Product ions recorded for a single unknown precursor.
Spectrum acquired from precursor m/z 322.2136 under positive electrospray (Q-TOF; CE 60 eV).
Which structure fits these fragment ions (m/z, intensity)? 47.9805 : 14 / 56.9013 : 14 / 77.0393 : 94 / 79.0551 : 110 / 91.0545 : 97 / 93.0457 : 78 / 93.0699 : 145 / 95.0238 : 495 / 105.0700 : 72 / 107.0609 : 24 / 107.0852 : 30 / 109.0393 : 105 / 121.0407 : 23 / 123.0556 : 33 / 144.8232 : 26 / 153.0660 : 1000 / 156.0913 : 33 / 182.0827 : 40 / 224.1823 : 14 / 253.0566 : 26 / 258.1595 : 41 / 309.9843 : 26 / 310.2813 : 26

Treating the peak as [M+H]+ leaves a neutral of 322.2136 - 1.0073 = 321.2063 Da.
Formula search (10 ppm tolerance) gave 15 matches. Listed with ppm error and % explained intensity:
C10H27N9OS +1.2 ppm, 55%
C15H32NO4P -1.8 ppm, 45%
C17H27N3O3 +3.4 ppm, 93%
C15H24FN7 -4.4 ppm, 52%
The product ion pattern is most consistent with C17H27N3O3 (mass error +3.4 ppm, RDBE 6).
Taking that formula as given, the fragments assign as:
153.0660 C7H9N2O2+, loss of C10H19NO
109.0393 C5H5N2O+, loss of C12H23NO2
95.0238 C4H3N2O+, loss of C13H25NO2
93.0699 C7H9+, loss of C10H19N3O3
79.0551 C6H7+, loss of C11H21N3O3
Putative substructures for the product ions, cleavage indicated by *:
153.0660 *C(=O)c1ccn(CCOC)n1
95.0238 *C(=O)c1ccn(*)n1
79.0551 *C1CCCCC1*
Candidate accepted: COCCn1ccc(C(=O)N2CCCC2C2CCCCC2O)n1, C17H27N3O3.
